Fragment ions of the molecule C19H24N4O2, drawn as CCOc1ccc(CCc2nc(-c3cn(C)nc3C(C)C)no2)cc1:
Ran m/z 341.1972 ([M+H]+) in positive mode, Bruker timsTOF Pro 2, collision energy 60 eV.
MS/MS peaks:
Peak m/z = 77.0392 91.0550 107.0496 108.0555 123.0671 124.0510 134.0711 135.0808 150.1030 164.0698 166.0977 206.1168
intensity = 14 5 100 54 5 10 5 7 35 10 5 5
CCS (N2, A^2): 189.9
